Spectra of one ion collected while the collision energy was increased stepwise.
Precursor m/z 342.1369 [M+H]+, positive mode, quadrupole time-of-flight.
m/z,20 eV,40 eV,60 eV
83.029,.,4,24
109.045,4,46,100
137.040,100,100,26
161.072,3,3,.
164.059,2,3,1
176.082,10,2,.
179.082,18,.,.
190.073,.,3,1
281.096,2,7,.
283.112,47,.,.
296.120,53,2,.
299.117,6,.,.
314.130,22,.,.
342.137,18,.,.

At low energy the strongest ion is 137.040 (C8H6FO+), but at high energy 109.045 (C7H6F+) outgrows it.
Question: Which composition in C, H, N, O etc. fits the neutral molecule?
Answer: C17H16FN5O2
Question: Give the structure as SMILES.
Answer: COc1ccc(NC(=O)c2ccc(C)c(F)c2)cc1-n1nnnc1C
Question: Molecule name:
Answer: 3-fluoro-N-[4-methoxy-3-(5-methyl-1H-1,2,3,4-tetrazol-1-yl)phenyl]-4-methylbenzamide
